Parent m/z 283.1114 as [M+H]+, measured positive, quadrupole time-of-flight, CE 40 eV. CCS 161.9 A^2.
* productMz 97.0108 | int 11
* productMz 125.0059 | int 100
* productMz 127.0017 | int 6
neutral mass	282.1038
candidate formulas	C13H18N2O3S (+1.1 ppm), C12H20ClFO4 (+2.5 ppm), C14H11FN6 (+4.3 ppm), C10H16F6O2 (-4.7 ppm); 32 CHNOPSFCl formulas within 10 ppm
formula	C13H18N2O3S
groups	carboxylic acid; amide; tertiary amine; thiophene
smiles	Cc1cscc1C(=O)N1CCCN(CC(=O)O)CC1
name	2-[4-(4-methylthiophene-3-carbonyl)-1,4-diazepan-1-yl]acetic acid
